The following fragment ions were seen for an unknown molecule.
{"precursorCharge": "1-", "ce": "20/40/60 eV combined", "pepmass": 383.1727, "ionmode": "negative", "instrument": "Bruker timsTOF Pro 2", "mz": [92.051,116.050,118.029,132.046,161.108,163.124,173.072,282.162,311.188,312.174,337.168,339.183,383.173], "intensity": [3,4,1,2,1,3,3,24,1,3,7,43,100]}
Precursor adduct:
[M-H]-
Chemical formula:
C20H24N4O4
What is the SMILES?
C(NC(=O)c1ccc(NC(=O)c2cn(C)nc2C2CCCCC2)cc1)C(=O)O
Title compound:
2-{[4-(3-cyclohexyl-1-methyl-1H-pyrazole-4-amido)phenyl]formamido}acetic acid
